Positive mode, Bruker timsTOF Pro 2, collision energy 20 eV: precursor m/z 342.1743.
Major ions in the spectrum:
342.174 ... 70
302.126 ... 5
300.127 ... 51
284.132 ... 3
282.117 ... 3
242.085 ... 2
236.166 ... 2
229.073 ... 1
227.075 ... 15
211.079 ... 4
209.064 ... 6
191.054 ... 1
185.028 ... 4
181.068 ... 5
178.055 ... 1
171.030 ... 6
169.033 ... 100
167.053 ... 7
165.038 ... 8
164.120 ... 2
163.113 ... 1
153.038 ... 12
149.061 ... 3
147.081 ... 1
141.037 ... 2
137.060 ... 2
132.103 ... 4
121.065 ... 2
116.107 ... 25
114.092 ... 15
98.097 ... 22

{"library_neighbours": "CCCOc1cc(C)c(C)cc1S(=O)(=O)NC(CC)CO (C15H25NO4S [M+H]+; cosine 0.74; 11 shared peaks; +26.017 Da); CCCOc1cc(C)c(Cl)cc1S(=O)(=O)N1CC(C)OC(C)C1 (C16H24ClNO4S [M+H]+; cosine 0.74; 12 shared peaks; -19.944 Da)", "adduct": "[M+H]+", "formula": "C17H27NO4S", "fragments": "300.127 C14H22NO4S+; 227.075 C11H15O3S+; 169.033 C8H9O2S+; 116.107 C6H14NO+; 98.097 C6H12N+", "name": "4-(4,5-dimethyl-2-propoxybenzenesulfonyl)-2,6-dimethylmorpholine", "smiles": "CCCOc1cc(C)c(C)cc1S(=O)(=O)N1CC(C)OC(C)C1"}
